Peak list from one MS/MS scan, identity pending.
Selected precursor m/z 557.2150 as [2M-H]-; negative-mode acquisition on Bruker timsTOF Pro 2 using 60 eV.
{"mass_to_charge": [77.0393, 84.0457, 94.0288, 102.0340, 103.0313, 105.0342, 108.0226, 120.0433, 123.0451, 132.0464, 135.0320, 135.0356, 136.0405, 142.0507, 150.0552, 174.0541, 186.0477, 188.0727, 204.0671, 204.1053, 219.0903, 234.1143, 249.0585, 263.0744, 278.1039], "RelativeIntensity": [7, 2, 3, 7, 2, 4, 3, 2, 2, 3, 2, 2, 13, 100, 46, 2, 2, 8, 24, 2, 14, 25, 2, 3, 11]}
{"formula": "C14H17NO5", "smiles": "COc1cccc(CNC(=O)C2CC2C(=O)O)c1OC"}
